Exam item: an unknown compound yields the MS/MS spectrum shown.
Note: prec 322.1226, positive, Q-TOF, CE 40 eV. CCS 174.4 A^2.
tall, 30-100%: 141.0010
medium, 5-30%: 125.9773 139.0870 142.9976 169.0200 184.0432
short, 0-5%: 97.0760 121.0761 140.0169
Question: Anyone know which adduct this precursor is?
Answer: [M+H]+
Question: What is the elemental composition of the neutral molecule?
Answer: C15H19N3O3S
Question: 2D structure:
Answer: c1csc(C(=O)N2CCOCC2c2c(C)n[nH]c2C)c1OC
